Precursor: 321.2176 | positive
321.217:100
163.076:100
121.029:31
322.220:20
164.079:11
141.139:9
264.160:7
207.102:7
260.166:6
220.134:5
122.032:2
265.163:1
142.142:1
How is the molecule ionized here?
[M+H]+
Uncharged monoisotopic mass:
320.2100
Candidate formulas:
C18H28N2O3 (+1.0 ppm), C16H30F2N2S (+1.7 ppm), C13H29ClN6O (+3.7 ppm), C16H33O4P (-4.1 ppm), C11H25FN8O2 (+5.9 ppm); 15 CHNOPSFCl formulas within 10 ppm
What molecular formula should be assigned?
C18H28N2O3
Major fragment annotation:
264.160 C15H22NO3+, 260.166 C16H22NO2+, 163.076 C10H11O2+, 141.139 C8H17N2+, 121.029 C7H5O2+
Output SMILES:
CC(C)Oc1ccc(C(=O)N2CC(C)N(CCO)C(C)C2)cc1
Compound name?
2-[(2R,6S)-2,6-dimethyl-4-[4-(propan-2-yloxy)benzoyl]piperazin-1-yl]ethan-1-ol
Instrument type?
Bruker timsTOF Pro 2
CE:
20 eV
Collision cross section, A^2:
186.9
